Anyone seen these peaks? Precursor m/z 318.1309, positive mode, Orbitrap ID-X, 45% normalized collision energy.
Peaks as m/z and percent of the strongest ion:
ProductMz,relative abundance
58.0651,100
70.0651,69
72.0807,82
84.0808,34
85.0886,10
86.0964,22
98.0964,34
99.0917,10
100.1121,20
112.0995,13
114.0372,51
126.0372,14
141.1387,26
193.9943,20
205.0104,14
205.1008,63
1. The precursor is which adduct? [M+H]+
2. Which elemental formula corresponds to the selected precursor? C13H24N3O2S2+
3. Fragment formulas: 205.1008 C8H17N2O2S+; 114.0372 C5H8NS+; 72.0807 C4H10N+; 70.0651 C4H8N+; 58.0651 C3H8N+
4. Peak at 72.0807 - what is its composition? C4H10N+
5. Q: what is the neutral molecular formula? C13H23N3O2S2
6. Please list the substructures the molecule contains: tertiary amine; sulfonamide; thiazole
7. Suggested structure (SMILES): CCC1CN(C)CCCN1S(=O)(=O)c1nc(C)c(C)s1
